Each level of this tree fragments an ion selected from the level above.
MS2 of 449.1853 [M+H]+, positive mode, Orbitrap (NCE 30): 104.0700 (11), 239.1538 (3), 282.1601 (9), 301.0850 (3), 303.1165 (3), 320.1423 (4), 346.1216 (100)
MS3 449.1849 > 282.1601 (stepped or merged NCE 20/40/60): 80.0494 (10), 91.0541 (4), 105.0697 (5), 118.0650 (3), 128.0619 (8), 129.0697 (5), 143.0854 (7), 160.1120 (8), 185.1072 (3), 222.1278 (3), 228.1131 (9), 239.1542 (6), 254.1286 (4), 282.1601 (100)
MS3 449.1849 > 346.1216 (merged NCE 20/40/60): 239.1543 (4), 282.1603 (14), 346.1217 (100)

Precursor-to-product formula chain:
C21H29N4O5S+ -(C4H9NO4S)-> C17H20N3O+
C21H29N4O5S+ -(C4H9NO2)-> C17H20N3O3S+
What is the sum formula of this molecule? C21H28N4O5S
Suggested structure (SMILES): CCOC(=O)CNC(=O)NC1CCN(C2=NS(=O)(=O)C(c3ccc(C)cc3)=C2C)CC1
Can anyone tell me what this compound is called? ETHYL N-({1-[4-METHYL-5-(4-METHYLPHENYL)-1,1-DIOXIDO-3-ISOTHIAZOLYL]-4-PIPERIDINYL}CARBAMOYL)GLYCINATE
